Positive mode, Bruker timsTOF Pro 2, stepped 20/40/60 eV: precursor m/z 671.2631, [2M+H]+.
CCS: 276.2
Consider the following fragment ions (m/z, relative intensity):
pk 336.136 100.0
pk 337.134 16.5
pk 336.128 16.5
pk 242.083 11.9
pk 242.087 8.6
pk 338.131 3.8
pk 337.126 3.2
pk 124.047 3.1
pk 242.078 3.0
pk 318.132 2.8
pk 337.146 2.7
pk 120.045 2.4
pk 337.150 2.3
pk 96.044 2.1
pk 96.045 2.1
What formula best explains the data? C19H17N3O3
Looking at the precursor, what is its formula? C38H35N6O6+
Which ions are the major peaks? 242.083 C14H12NO3+
What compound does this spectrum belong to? 5-ethyl-N-{4-[(pyridin-3-yl)carbamoyl]phenyl}furan-2-carboxamide
Output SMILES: CCc1ccc(C(=O)Nc2ccc(C(=O)Nc3cccnc3)cc2)o1
